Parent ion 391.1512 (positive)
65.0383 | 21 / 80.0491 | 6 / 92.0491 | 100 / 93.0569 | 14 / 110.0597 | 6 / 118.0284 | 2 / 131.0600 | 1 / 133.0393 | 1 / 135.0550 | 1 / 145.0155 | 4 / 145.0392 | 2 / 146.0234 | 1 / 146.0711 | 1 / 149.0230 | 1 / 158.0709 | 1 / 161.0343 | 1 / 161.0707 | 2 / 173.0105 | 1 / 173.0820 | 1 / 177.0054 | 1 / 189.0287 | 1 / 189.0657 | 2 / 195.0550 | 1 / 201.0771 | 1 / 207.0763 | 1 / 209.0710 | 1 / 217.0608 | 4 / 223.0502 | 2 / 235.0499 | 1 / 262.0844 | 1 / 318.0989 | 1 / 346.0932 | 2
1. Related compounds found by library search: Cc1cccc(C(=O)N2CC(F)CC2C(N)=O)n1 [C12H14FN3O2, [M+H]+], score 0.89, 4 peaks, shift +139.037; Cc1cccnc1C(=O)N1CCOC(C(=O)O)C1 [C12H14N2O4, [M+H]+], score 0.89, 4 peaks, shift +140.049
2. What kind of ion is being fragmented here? [M+H]+
3. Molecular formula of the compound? C20H18N6O3
4. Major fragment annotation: 217.0608 C11H9N2O3+; 93.0569 C6H7N+; 92.0491 C6H6N+; 80.0491 C5H6N+
5. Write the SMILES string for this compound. CCn1c(=O)[nH]c2cc(C(=O)Nc3cnn(Cc4cccnc4)c3)ccc2c1=O
6. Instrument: Orbitrap ID-X
7. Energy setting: NCE 60%
